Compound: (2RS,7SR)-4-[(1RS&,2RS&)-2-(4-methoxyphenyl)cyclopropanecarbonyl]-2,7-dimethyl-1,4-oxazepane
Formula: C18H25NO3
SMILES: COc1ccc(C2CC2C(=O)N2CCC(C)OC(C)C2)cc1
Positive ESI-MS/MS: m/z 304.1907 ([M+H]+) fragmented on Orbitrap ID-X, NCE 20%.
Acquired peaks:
112.1118=3.8;130.1224=30.8;147.0802=6.0;160.0517=7.5;175.0752=100.0;304.1908=15.1
